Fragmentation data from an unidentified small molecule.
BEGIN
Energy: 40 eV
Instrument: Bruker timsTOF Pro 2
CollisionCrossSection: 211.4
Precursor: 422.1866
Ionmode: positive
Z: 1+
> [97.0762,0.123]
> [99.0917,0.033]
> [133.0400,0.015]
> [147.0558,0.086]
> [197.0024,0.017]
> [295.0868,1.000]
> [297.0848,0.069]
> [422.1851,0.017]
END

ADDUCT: [M+H]+
FORMULA: C19H27N5O4S
SMILES: O=C(CN1CCN(S(=O)(=O)c2ccc3[nH]c(=O)[nH]c3c2)CC1)N1CCCCCC1
NAME: 5-({4-[2-(azepan-1-yl)-2-oxoethyl]piperazin-1-yl}sulfonyl)-2,3-dihydro-1H-1,3-benzodiazol-2-one
